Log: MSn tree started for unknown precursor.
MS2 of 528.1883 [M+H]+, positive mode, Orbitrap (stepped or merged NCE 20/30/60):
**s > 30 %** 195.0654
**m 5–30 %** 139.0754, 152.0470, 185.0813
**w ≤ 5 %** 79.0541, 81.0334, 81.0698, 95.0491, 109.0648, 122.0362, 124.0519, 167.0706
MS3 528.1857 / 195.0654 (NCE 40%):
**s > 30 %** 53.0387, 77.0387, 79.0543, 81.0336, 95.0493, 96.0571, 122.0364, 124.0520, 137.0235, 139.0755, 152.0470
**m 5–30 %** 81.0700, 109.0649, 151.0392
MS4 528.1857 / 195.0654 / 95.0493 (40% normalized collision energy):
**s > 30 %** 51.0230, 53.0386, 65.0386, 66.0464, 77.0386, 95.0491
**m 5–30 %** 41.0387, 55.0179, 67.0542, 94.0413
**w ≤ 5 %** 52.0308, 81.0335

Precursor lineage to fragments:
C27H30NO10+, minus C17H19NO6 gives C10H11O4+
formula	C27H29NO10
class	Benzoic acids and derivatives
smiles	COc1cc(C(=O)OCc2cccc(COC(=O)c3cc(OC)c(OC)c(OC)c3)n2)cc(OC)c1OC
name	Pirozadil
